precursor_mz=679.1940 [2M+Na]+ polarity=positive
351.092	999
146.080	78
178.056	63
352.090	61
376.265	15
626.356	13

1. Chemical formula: C13H20N4O2S2
2. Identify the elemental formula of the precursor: C26H40N8NaO4S4+
3. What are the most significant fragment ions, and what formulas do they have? 351.092 C13H20N4NaO2S2+
4. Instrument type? Bruker timsTOF Pro 2
5. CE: 60 eV
6. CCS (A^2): 260.6
